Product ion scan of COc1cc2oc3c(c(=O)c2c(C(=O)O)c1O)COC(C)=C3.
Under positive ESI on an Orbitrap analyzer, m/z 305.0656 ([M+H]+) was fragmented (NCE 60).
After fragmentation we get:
244.037	100	C13H8O5+
216.042	87	C12H8O4+
272.032	15	C14H8O6+
230.022	12	C12H6O5+
188.047	9	C11H8O3+
271.024	9	C14H7O6+
43.018	6	C2H3O+
245.045	5	C13H9O5+
287.056	5	C15H11O6+
259.024	4	C13H7O6+
132.057	4
160.052	4	C10H8O2+
202.027	4	C11H6O4+
174.032	3	C10H6O3+
227.035	3	C13H7O4+
243.029	3	C13H7O5+
215.034	3	C12H7O4+
159.044	2	C10H7O2+
